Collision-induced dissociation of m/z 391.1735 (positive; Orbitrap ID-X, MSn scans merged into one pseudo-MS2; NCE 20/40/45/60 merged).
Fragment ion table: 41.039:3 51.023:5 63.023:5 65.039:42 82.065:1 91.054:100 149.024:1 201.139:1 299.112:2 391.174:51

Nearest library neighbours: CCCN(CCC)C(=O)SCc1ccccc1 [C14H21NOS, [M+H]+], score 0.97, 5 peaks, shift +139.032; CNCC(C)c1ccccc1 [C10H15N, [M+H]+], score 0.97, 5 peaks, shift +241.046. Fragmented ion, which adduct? [M+H]+. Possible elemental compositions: C10H19F5N10O (-0.3 ppm), C17H34Cl2FO2P (+1.2 ppm), C20H21F3N4O (-1.3 ppm), C15H33ClFN2O2PS (-2.7 ppm), C17H31ClN4S2 (-4.2 ppm); 54 CHNOPSFCl formulas within 5 ppm. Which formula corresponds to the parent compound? C20H21F3N4O. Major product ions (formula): 91.054 C7H7+; 65.039 C5H5+; 63.023 C5H3+; 51.023 C4H3+. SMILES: Cc1nc(C(=O)N2CC3CN(Cc4ccccc4)CC3C2)cc(C(F)(F)F)n1.
